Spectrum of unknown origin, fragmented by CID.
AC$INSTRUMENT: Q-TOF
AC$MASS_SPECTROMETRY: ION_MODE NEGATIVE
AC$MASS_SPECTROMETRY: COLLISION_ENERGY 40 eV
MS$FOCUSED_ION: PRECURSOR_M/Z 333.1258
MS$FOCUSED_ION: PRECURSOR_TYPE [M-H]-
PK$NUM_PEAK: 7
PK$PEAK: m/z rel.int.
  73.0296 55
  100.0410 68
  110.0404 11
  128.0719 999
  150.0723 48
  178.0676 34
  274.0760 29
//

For [M-H]- the neutral molecule weighs 333.1258 + 1.0073 = 334.1331.
Formula: C17H19FN2O4, +0.6 ppm, RDBE 9 (one of 63 candidates at 10 ppm).
Proposed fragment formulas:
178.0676 C10H9FNO-, loss of C7H9NO3
150.0723 C9H9FN-, loss of C8H9NO4
128.0719 C6H10NO2-, loss of C11H8FNO2
100.0410 C4H6NO2-, loss of C13H12FNO2
73.0296 C3H5O2-, loss of C14H13FN2O2
Candidate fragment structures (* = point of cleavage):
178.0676 *C1CCN(c2ccc(F)cc2)C1=O
128.0719 *N(C1CC1)C(C)C(=O)O
73.0296 *C(C)C(=O)O
What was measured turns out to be CC(C(=O)O)N(C(=O)C1CCN(c2ccc(F)cc2)C1=O)C1CC1, i.e. C17H19FN2O4.
